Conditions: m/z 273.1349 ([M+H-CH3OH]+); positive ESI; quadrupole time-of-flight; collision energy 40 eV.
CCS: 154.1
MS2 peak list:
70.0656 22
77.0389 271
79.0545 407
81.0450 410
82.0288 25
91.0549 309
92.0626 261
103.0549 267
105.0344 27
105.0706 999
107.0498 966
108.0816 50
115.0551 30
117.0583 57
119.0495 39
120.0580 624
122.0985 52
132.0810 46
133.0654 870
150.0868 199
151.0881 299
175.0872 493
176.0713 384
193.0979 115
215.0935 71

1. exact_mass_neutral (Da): 304.1535
2. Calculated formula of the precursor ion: C14H17N4O2+
3. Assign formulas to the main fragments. 176.0713 C10H10NO2+; 175.0872 C10H11N2O+; 133.0654 C9H9O+; 107.0498 C7H7O+; 105.0706 C8H9+; 91.0549 C7H7+; 81.0450 C4H5N2+; 79.0545 C6H7+
4. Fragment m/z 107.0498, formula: C7H7O+
5. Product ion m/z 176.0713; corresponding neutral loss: C4H7N3
6. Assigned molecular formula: C15H20N4O3
7. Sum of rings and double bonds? 8
8. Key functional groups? methoxy; urea; pyrrolidine; furan; pyrazole
9. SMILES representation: COCc1ccc(C2CCCN2C(=O)NCc2cc[nH]n2)o1
